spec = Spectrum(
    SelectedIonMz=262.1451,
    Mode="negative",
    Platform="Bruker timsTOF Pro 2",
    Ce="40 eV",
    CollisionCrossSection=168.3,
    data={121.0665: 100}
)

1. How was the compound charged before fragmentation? [M-H]-
2. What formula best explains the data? C15H21NO3
3. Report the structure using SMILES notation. Cc1ccc(C)c(OCCN2CCC(C(=O)O)C2)c1
